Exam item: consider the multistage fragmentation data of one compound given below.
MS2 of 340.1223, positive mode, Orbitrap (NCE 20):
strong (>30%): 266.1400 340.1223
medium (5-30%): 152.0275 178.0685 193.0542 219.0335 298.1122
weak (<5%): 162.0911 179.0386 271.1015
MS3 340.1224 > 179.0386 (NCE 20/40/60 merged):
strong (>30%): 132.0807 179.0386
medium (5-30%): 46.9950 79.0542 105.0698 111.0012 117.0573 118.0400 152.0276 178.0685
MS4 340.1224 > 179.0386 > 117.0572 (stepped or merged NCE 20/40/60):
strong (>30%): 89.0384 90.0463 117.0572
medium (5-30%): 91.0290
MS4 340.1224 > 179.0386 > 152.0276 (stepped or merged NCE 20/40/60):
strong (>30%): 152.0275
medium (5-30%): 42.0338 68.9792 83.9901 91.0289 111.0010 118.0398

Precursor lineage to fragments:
C17H18N5OS+ -(C10H11NO)-> C7H7N4S+ -(CHN)-> C6H6N3S+
- How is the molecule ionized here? [M+H]+
- Suggest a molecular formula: C17H17N5OS
- Proposed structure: C(=O)(CSc1ncnc2nc(C)ncc12)Nc1cc(C)ccc1C
